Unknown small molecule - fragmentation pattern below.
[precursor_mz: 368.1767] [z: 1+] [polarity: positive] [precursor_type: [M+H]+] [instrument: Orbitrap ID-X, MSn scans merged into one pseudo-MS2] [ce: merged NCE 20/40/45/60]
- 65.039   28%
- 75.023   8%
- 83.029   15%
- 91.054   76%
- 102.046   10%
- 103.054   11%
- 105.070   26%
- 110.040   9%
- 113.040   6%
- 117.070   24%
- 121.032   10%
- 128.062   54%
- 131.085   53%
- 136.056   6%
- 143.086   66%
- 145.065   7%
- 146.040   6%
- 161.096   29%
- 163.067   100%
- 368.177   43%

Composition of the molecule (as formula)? C21H22FN3O2
What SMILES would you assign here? Cn1c(CNC(=O)C2(c3ccccc3)CCOCC2)nc2cc(F)ccc21
